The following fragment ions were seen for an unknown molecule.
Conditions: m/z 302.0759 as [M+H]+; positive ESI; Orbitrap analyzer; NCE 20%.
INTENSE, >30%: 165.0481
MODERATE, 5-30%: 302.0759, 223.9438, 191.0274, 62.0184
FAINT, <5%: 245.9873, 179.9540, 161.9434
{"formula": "C15H12FN3OS", "smiles": "Cc1ccc2nc(NC(=O)Nc3ccc(F)cc3)sc2c1"}
